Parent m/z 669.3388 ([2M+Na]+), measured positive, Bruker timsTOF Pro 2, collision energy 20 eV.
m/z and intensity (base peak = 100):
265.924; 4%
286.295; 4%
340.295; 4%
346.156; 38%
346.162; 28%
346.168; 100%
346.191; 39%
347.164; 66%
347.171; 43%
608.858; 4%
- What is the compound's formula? C18H21N5O
